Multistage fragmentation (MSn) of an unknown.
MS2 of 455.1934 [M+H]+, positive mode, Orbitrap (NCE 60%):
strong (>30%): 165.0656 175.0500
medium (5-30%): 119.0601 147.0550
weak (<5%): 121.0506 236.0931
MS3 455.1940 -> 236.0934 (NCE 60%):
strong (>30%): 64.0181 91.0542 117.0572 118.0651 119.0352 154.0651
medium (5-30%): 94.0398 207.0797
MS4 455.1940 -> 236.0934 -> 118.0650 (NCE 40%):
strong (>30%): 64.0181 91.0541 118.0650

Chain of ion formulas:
C24H23N8O2+ -(C11H13N3O2)-> C13H10N5+ -(C5H2N4)-> C8H8N+
Deduce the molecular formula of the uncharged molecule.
C24H22N8O2
Structure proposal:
Cn1c(=O)[nH]c2ccc(C(=O)NCCC3CN(c4ncnc5[nH]ncc45)c4ccccc43)cc21
